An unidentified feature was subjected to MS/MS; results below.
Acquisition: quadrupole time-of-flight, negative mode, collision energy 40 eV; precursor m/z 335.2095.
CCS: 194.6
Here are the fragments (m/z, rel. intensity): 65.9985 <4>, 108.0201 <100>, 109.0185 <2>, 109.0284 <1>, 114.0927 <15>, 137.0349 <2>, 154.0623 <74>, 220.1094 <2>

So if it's [M-H]-, the molecule itself is 335.2095 + 1.0073 = 336.2168 Da.
Of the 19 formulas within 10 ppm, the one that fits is C17H28N4O3 (+1.9 ppm, RDBE 6).
The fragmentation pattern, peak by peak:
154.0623 C6H8N3O2-, loss of C11H19NO
114.0927 C6H12NO-, loss of C11H15N3O2
108.0201 C4H2N3O-, loss of C13H25NO2
Portions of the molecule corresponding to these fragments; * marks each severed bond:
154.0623 *n1ncc(C(=O)OCC)c1N
114.0927 *N(*)C(=O)CCC(C)C
108.0201 *C(=O)c1cnn(*)c1N
Record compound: ethyl 5-amino-1-[1-(4-methylpentanoyl)piperidin-4-yl]-1H-pyrazole-4-carboxylate [C17H28N4O3] CCOC(=O)c1cnn(C2CCN(C(=O)CCC(C)C)CC2)c1N
